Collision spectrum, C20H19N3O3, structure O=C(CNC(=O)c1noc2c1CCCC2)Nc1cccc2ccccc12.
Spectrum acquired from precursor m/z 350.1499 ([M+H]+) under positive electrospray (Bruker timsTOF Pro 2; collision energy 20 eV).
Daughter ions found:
>30%: 144.081, 179.082, 207.077. 5-30%: 122.061, 134.060, 151.087, 162.056. <5%: 124.077, 150.056.
